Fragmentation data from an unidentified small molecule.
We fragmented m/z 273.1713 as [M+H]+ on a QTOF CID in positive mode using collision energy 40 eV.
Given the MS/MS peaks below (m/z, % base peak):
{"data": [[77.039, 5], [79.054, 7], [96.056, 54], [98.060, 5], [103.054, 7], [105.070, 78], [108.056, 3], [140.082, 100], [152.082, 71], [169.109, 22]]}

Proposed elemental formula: C15H20N4O. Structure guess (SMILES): CC(NCc1nnc2n1CCOCC2)c1ccccc1.
